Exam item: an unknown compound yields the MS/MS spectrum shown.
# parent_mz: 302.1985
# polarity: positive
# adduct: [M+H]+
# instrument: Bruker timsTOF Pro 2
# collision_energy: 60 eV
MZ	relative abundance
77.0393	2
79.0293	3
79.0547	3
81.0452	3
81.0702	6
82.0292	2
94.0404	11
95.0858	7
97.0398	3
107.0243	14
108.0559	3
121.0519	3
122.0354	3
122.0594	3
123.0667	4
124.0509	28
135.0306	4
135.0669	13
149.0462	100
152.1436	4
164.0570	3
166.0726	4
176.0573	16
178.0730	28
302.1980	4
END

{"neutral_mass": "301.1903", "formula": "C16H23N5O", "smiles": "Cn1ncc2c(=O)[nH]c(N3CCC4(CCCCCC4)C3)nc21"}
